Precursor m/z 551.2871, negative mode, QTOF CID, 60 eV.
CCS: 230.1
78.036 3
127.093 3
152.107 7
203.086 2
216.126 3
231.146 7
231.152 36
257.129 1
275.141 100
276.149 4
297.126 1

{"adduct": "[2M-H]-", "neutral_mass": "276.1474", "formula": "C15H20N2O3", "fragments": "275.141 C15H19N2O3-; 231.152 C14H19N2O-; 152.107 C9H14NO-; 78.036 C5H4N-", "smiles": "CC(NC(=O)C1CCC(C(=O)O)CC1)c1cccnc1"}
